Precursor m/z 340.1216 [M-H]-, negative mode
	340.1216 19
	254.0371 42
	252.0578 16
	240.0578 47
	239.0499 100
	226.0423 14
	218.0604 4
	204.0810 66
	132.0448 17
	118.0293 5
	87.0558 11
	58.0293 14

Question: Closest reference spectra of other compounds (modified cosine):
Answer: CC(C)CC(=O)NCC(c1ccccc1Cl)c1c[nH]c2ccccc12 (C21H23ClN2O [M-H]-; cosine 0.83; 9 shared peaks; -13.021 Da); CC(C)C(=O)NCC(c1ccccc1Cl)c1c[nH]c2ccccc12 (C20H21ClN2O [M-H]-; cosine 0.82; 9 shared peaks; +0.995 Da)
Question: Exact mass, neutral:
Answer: 341.1295
Question: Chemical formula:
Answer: C19H20ClN3O
Question: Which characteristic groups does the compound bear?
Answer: amide, secondary amine, benzene ring, indole, aryl chloride
Question: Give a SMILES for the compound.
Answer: NC(=O)CCNCC(c1ccccc1Cl)c1c[nH]c2ccccc12
Question: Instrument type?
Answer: Orbitrap ID-X
Question: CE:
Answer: 30% (normalized)
